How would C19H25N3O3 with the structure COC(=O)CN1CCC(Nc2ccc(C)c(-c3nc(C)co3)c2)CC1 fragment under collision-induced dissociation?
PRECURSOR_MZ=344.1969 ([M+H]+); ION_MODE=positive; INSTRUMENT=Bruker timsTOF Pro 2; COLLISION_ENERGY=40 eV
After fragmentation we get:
**abundant (over 30%)** 156.1025 [C8H14NO2+]; 102.0554 [C4H8NO2+]; 96.0811 [C6H10N+]
**less abundant (5 to 30%)** 241.1338 [C15H17N2O+]; 215.1177 [C13H15N2O+]; 128.1075 [C7H14NO+]; 128.0710 [C6H10NO2+]; 124.0762 [C7H10NO+]; 98.0968 [C6H12N+]; 83.0730 [C5H9N+]; 74.0603 [C3H8NO+]
**low abundance (up to 5%)** 239.1189 [C15H15N2O+]; 189.1027 [C11H13N2O+]; 100.0757 [C5H10NO+]; 82.0653 [C5H8N+]; 68.0498 [C4H6N+]
Collision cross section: 185.5
